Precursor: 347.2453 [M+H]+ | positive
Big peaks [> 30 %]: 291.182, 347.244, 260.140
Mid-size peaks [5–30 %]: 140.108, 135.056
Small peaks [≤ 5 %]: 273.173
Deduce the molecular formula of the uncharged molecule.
C19H30N4O2
Main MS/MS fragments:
291.182 C15H23N4O2+, 260.140 C14H18N3O2+, 140.108 C8H14NO+, 135.056 C7H7N2O+
Which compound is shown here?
1-tert-butyl-5-cyclopropyl-N-[4-(methylcarbamoyl)cyclohexyl]-1H-pyrazole-3-carboxamide
Structure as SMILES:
CNC(=O)C1CCC(NC(=O)c2cc(C3CC3)n(C(C)(C)C)n2)CC1
Instrument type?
Bruker timsTOF Pro 2
Collision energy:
20 eV
Collision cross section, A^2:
190.2
